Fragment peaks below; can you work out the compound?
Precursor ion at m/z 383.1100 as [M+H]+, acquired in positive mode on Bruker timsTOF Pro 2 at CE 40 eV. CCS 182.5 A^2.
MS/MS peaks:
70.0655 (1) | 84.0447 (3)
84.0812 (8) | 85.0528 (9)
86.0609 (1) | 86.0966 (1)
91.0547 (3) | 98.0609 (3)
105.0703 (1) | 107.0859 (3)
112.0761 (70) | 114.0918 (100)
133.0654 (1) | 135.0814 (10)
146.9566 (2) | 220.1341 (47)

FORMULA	C17H22N2O4S2
SMILES	O=S(=O)(NCc1ccccc1OCCN1CCOCC1)c1ccsc1
